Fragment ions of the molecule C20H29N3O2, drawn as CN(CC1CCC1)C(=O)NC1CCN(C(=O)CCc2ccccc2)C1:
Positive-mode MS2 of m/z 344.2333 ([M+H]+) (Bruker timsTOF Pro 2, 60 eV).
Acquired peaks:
5-30%: 69.0697 [C5H9+], 70.0651 [C4H8N+], 77.0386 [C6H5+], 79.0543 [C6H7+], 85.0394 [C3H5N2O+], 87.0913 [C4H11N2+], 103.0544 [C8H7+]
>30%: 91.0542 [C7H7+], 105.0698 [C8H9+], 113.0709 [C5H9N2O+]
Ion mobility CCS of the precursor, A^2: 183.9
